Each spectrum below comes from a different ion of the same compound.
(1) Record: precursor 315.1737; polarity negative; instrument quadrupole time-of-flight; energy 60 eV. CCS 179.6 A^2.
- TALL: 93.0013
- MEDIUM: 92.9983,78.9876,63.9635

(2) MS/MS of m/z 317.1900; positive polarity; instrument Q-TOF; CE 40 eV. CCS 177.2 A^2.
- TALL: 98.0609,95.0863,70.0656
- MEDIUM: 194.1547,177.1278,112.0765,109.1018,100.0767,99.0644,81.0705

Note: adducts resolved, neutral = 316.1810 from 315.1737 as [M-H]-; 316.1827 from 317.1900 as [M+H]+.
Formula	C15H28N2O3S
Fragments	from the [M+H]+ precursor, 194.1547 C12H20NO+, 100.0767 C5H10NO+, 98.0609 C5H8NO+, 95.0863 C7H11+, 70.0656 C4H8N+
Smiles	CS(=O)(=O)CCNC(=O)N1CCCC1CC1CCCCC1
